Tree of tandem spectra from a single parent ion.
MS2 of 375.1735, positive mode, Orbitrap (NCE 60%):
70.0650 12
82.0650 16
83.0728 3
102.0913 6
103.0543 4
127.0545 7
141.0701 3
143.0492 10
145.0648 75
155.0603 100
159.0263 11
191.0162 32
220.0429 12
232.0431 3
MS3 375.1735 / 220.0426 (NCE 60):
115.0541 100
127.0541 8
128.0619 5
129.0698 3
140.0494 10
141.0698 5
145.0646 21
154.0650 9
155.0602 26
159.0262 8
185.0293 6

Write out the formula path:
C20H27N2O3S+, minus C9H17NO gives C11H10NO2S+
Question: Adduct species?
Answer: [M+H]+
Question: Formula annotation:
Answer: C20H26N2O3S
Question: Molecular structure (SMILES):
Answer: COC1CCN(C2CCN(S(=O)(=O)c3cccc4ccccc34)CC2)C1
